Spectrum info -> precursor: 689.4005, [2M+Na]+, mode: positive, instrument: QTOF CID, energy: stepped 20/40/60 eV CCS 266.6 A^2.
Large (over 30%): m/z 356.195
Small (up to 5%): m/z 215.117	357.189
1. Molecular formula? C18H27N3O3
2. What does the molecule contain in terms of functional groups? methoxy; aniline nitrogen; urea; benzene ring; piperazine
3. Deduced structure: COc1ccccc1N1CCN(C(=O)NC2CCOC2(C)C)CC1
4. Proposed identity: N-(2,2-dimethyloxolan-3-yl)-4-(2-methoxyphenyl)piperazine-1-carboxamide
